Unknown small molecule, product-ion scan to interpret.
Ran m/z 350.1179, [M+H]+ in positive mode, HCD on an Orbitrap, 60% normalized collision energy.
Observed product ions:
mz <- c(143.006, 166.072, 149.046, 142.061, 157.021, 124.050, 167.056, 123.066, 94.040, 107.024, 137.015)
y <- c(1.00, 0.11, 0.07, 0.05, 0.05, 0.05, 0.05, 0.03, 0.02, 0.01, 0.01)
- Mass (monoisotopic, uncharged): 349.1106
- Which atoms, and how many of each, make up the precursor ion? C16H18ClFN5O+
- Top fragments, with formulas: 166.072 C6H8N5O+, 149.046 C6H5N4O+, 143.006 C7H5ClF+
- Fragment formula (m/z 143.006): C7H5ClF+
- Single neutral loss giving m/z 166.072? C10H10ClF
- So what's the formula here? C16H17ClFN5O
- What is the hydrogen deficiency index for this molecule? 10
- Key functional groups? aniline nitrogen; benzene ring; pyrazole; pyrimidine; aryl fluoride; aryl chloride
- SMILES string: CC(C)C(Nc1nc2c(cnn2C)c(=O)[nH]1)c1ccc(Cl)cc1F
